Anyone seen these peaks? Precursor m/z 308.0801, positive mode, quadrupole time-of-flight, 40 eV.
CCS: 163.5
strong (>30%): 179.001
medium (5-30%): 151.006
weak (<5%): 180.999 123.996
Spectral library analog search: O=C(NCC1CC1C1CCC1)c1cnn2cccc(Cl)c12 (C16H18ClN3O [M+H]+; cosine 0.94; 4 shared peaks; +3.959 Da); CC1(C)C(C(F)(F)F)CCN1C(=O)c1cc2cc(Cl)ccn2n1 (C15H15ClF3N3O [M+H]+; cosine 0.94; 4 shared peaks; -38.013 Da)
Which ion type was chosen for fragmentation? [M+H]+
Molecular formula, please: C14H14ClN3O3
Which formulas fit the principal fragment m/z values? 179.001 C8H4ClN2O+; 151.006 C7H4ClN2+
Anyone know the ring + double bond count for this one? 9
Functional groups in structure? carboxylic acid, amide, pyridine, pyrrolidine, pyrazole, aryl chloride
Identified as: 2-(1-{4-chloropyrazolo[1,5-a]pyridine-3-carbonyl}pyrrolidin-2-yl)acetic acid
Connectivity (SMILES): O=C(O)CC1CCCN1C(=O)c1cnn2cccc(Cl)c12
